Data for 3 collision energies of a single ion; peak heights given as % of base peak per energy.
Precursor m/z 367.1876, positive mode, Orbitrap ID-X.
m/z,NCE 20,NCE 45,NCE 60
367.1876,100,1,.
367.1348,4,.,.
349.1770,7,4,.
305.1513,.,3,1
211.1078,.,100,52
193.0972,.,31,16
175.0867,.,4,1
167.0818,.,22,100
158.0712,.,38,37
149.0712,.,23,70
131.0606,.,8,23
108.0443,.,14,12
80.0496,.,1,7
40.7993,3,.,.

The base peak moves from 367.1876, C19H23N6O2+, at the lowest energy to 167.0818, C8H11N2O2+, at the highest.
By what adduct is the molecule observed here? [M+H]+. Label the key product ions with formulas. 193.0972 C10H13N2O2+, 167.0818 C8H11N2O2+, 158.0712 C9H8N3+, 149.0712 C8H9N2O+, 131.0606 C8H7N2+, 108.0443 C6H6NO+. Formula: C19H22N6O2. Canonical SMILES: n1(-c2ncccc2CNC(=O)c2nn(C)c3c2CC(C)OC3C)ccnc1.
